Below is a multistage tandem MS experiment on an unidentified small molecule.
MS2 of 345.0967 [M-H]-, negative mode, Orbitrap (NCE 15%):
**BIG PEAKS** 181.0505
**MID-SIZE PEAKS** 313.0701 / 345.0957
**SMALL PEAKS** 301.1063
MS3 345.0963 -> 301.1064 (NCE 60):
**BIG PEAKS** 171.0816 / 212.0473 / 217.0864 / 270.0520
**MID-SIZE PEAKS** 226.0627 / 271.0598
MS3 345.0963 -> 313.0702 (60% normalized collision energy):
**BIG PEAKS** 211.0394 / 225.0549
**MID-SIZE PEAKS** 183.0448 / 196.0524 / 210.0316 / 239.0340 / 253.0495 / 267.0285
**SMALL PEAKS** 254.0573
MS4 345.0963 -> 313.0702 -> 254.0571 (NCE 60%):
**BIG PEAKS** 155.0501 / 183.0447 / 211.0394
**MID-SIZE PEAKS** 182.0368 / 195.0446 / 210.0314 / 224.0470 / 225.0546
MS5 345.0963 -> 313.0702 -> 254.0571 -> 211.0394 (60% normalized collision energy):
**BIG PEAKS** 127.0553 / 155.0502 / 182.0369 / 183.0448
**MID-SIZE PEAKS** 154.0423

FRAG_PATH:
C18H17O7- -(CO2)-> C17H17O5-
C18H17O7- -(CH4O)-> C17H13O6- -(C2H3O2)-> C15H10O4- -(C2H3O)-> C13H7O3-
1. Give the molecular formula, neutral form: C18H18O7
2. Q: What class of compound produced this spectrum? Benzene and substituted derivatives / Benzophenones
3. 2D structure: COC(=O)c1cc(O)cc(OC)c1C(=O)c1c(O)cc(C)cc1OC
4. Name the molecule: Monomethylsulochrin
